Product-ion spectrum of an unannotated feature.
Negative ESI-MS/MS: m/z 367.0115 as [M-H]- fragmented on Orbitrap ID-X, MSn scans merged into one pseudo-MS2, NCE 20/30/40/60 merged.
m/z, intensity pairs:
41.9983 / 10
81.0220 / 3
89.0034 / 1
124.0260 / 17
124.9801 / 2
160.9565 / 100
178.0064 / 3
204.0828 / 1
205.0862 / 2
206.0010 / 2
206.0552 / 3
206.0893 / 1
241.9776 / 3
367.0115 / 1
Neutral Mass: 368.0191
Precursor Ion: C13H9Cl2N6O3-
Fragments: 160.9565 C6H3Cl2O-, 124.0260 C3H2N5O-, 41.9983 CNO-
Diagnostic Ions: 41.9983 = cyanate
Formula: C13H10Cl2N6O3
Rdbe: 11
Groups: amide, benzene ring, aryl chloride
Smiles: O=C(NCc1nn[nH]n1)c1cc(COc2c(Cl)cccc2Cl)on1
